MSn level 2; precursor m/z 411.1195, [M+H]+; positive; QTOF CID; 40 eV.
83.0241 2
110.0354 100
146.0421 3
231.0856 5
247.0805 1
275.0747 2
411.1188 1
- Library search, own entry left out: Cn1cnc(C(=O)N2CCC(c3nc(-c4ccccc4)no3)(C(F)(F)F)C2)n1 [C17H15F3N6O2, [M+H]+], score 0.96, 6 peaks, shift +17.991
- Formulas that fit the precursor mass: C17H14F4N6O2 (+1.9 ppm), C17H23ClN6S2 (+2.0 ppm), C20H19N4O4P (-5.3 ppm), C17H14N8O5 (+8.6 ppm), C19H24ClN2O4P (-9.7 ppm); 220 CHNOPSFCl formulas within 10 ppm
- What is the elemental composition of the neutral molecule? C17H14F4N6O2
- What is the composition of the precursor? C17H15F4N6O2+
- To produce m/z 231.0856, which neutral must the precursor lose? C8H5FN2O2
- Predicted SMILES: Cn1cnc(C(=O)N2CCC(c3nc(-c4cccc(F)c4)no3)(C(F)(F)F)C2)n1
